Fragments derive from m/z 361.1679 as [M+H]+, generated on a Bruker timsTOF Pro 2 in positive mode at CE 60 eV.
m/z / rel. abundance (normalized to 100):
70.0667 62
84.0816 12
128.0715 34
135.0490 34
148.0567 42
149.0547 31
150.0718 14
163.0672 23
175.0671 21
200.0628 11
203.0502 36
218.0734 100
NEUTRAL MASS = 360.1598
PRECURSOR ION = C18H22FN4O3+
FRAGMENTS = 218.0734 C11H9FN3O+; 200.0628 C11H7FN3+; 175.0671 C10H8FN2+; 163.0672 C9H8FN2+; 128.0715 C6H10NO2+; 84.0816 C5H10N+; 70.0667 C4H8N+
DIAGNOSTIC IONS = 70.0667 = pyrrolinium (proline/pyrrolidine immonium)
FORMULA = C18H21FN4O3
RDBE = 10
GROUPS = ester, methoxy, urea, benzene ring, pyrrolidine, pyrazole, aryl fluoride
SMILES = COC(=O)CC1CCCN1C(=O)Nc1cc(-c2ccc(F)cc2)n(C)n1
